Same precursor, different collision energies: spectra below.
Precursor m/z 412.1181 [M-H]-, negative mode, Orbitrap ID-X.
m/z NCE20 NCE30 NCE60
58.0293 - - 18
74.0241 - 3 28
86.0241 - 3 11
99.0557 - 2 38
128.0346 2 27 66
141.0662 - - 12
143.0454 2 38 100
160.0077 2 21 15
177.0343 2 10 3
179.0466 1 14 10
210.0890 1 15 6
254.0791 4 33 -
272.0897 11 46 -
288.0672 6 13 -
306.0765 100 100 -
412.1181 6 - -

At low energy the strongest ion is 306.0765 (C10H16N3O6S-), but at high energy 143.0454 (C5H7N2O3-) outgrows it.
Chemical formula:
C17H23N3O7S
State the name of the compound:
S-(4-Hydroxybenzyl)glutathione
Best-matching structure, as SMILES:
NC(CCC(=O)NC(CSCc1ccc(O)cc1)C(=O)NCC(=O)O)C(=O)O
Taxonomic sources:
Gastrodia elata
